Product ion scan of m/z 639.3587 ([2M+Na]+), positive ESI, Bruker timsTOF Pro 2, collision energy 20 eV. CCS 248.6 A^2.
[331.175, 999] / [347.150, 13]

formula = C15H24N4O3
rdbe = 6
